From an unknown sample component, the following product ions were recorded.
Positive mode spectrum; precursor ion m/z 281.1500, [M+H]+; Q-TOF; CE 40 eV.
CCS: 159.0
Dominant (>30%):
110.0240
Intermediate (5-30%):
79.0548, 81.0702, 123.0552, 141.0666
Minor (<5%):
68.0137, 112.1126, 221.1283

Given [M+H]+, one obtains M = 281.1500 - 1.0073 = 280.1427 Da.
18 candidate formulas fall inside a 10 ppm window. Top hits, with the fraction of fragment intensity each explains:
C14H20N2O4 +1.5 ppm, 100%
C15H16N6 -3.3 ppm, 23%
C8H21N6O3P +5.2 ppm, 34%
C12H17FN6O -7.4 ppm, 28%
Highest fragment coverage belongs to C14H20N2O4, which deviates by +1.5 ppm and has RDBE 6.
The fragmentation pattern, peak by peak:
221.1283 C12H17N2O2+, loss of C2H4O2
141.0666 C6H9N2O2+, loss of C8H12O2
123.0552 C6H7N2O+, loss of C8H14O3
110.0240 C5H4NO2+, loss of C9H17NO2
81.0702 C6H9+, loss of C8H12N2O4
79.0548 C6H7+, loss of C8H14N2O4
The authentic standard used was methyl 1-(N-methyl-5-methyl-1,3-oxazole-4-amido)cyclohexane-1-carboxylate, C14H20N2O4, SMILES COC(=O)C1(N(C)C(=O)c2ncoc2C)CCCCC1.
